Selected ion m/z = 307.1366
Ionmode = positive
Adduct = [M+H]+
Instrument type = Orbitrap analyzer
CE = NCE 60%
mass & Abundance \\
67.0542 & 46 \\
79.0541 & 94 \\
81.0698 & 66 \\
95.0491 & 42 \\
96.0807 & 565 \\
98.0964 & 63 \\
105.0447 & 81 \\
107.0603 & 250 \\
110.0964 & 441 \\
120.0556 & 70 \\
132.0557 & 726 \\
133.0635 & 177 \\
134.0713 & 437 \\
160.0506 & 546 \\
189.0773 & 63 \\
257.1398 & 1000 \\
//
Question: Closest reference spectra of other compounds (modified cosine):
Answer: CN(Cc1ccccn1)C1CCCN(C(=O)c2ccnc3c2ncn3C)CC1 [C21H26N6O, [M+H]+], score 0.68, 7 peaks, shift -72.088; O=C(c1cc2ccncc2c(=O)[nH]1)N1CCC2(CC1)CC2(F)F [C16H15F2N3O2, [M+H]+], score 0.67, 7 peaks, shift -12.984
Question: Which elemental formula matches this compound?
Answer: C15H16F2N4O
Question: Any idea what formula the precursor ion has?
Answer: C15H17F2N4O+
Question: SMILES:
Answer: O=C(Cn1ncc2ncccc21)N1CCC2(CC1)CC2(F)F
